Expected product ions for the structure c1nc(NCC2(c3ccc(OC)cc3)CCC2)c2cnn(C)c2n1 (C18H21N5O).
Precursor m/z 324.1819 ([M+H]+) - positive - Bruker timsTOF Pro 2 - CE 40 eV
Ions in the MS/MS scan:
strong (>30%): 121.0650 [C8H9O+]
medium (5-30%): 150.0777 [C6H8N5+] 91.0546 [C7H7+]
weak (<5%): 134.0729 175.1119 [C12H15O+] 147.0806 [C10H11O+]
